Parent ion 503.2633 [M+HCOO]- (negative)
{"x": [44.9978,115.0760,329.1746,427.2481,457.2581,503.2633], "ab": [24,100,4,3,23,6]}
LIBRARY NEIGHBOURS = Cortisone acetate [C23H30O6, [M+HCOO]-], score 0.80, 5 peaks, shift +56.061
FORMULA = C27H38O6
FRAGMENTS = 457.2581 C27H37O6-; 427.2481 C26H35O5-; 329.1746 C20H25O4-; 115.0760 C6H11O2-; 44.9978 CHO2-
CLASS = Lipids and lipid-like molecules > Steroids and steroid derivatives > Pregnane steroids
NAME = prednisolone tebutate
SMILES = CC(C)(C)CC(=O)OCC(=O)C1(O)CCC2C3CCC4=CC(=O)C=CC4(C)C3C(O)CC21C
INSTRUMENT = Orbitrap ID-X
COLLISION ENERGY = 15% (normalized)
